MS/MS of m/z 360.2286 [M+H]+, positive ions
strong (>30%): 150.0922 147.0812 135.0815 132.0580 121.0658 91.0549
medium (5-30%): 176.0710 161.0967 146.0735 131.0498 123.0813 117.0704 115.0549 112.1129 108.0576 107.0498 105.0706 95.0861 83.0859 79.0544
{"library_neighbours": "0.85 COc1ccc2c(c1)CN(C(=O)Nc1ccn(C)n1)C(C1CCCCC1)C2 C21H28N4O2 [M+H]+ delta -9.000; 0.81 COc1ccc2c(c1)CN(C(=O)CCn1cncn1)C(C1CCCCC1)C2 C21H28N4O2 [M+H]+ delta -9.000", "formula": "C20H29N3O3", "fragments": "150.0922 C9H12NO+, 147.0812 C10H11O+, 121.0658 C8H9O+", "diagnostic_ions": "121.0658 = methoxybenzyl; 91.0549 = benzyl/tropylium", "groups": "amide, methoxy, urea, benzene ring", "smiles": "COc1ccc2c(c1)CN(C(=O)CCNC(N)=O)C(C1CCCCC1)C2", "instrument": "Bruker timsTOF Pro 2", "collision_energy": "60 eV", "ccs": "194.2"}
